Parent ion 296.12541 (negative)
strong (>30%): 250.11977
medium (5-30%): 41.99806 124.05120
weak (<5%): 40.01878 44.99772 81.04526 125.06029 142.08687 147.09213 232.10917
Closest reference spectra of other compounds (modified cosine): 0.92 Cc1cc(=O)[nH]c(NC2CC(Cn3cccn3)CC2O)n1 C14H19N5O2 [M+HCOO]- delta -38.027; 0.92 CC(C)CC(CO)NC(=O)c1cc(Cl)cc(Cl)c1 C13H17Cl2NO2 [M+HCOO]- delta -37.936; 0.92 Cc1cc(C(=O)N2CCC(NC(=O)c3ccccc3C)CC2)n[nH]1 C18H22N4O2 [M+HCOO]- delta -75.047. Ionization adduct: [M+HCOO]-. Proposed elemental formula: C12H17N3O3. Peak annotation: 250.11977 C12H16N3O3-, 124.05120 C5H6N3O-, 81.04526 C4H5N2-, 44.99772 CHO2-, 41.99806 CNO-. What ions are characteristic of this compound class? 41.99806 = cyanate. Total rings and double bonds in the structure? 6. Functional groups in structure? carboxylic acid, amide, pyrazole. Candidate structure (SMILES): Cc1cc(C(=O)NC2CCC(C(=O)O)CC2)n[nH]1. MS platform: Orbitrap ID-X. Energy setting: NCE 15/20/60 merged.
